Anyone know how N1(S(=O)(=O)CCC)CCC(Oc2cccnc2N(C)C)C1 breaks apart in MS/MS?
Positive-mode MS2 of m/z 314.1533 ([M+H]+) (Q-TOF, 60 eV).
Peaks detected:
67.0422  3 C4H5N+
68.0501  5 C4H6N+
70.0655  14 C4H8N+
78.0342  4 C5H4N+
79.0413  3 C5H5N+
80.0498  8 C5H6N+
94.0290  2 C5H4NO+
94.0653  2 C6H8N+
95.0370  23 C5H5NO+
96.0447  55 C5H6NO+
109.0526  15 C6H7NO+
121.0763  3 C7H9N2+
123.0557  21 C6H7N2O+
124.0636  100 C6H8N2O+
137.0714  11 C7H9N2O+
139.0870  38 C7H11N2O+
CCS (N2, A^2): 165.3
